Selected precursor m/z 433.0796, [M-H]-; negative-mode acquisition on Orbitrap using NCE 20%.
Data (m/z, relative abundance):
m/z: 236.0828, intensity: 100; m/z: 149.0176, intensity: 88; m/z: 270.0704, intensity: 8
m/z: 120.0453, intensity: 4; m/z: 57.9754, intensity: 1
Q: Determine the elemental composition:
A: C22H18N4O2S2
Q: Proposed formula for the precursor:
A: C22H17N4O2S2-
Q: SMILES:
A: O=C(NC(=S)Nc1ccccc1NC(=S)NC(=O)c1ccccc1)c1ccccc1
